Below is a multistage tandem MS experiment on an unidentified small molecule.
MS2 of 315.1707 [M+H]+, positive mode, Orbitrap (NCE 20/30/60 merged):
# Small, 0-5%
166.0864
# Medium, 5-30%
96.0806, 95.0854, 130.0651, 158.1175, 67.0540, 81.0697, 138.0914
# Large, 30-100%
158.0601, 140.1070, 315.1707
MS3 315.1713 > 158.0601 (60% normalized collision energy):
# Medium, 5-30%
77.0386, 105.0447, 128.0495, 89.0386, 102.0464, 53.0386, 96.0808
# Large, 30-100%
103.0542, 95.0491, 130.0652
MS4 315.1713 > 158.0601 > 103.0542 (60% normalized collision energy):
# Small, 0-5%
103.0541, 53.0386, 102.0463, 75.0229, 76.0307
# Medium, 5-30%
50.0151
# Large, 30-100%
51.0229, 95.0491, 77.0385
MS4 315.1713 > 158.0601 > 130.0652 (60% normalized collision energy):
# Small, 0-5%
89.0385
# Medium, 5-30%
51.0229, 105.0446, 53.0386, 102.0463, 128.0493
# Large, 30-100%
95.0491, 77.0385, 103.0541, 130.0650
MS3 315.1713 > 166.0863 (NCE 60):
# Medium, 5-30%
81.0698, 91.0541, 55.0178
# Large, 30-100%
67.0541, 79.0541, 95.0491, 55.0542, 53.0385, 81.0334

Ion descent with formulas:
C18H23N2O3+ -(C8H15NO2)-> C10H8NO+ -(C2HNO)-> C8H7+
C18H23N2O3+ -(C8H15NO2)-> C10H8NO+ -(CO)-> C9H8N+
C18H23N2O3+ -(C9H11NO)-> C9H12NO2+
From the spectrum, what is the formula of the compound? C18H22N2O3
Resolved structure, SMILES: Cc1[nH]c2ccccc2c1C(=O)N1CCCC(CCC(=O)O)C1
